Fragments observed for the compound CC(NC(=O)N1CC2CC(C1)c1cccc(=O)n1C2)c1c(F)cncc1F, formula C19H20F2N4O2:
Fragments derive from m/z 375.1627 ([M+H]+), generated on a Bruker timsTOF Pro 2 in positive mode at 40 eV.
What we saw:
146.0612; 22
148.0767; 31
160.0765; 46
172.0768; 8
174.0922; 26
189.1033; 35
191.1187; 21
217.0981; 100
Ion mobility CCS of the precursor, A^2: 175.2
